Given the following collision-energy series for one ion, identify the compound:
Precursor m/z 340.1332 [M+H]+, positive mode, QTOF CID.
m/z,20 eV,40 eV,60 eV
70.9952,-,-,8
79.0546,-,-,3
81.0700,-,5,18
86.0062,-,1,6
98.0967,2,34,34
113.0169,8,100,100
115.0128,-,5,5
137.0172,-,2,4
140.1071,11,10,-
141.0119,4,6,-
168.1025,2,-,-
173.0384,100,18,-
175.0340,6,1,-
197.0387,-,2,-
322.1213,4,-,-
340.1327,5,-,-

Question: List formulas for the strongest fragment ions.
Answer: 140.1071 C8H14NO+, 113.0169 C4H5N2S+, 98.0967 C6H12N+, 81.0700 C6H9+
Question: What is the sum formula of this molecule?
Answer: C15H21N3O4S
Question: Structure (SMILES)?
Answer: COC(=O)Cc1csc(NC(=O)C(NC(C)=O)C2CCCC2)n1
Question: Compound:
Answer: methyl 2-[2-(2-cyclopentyl-2-acetamidoacetamido)-1,3-thiazol-4-yl]acetate
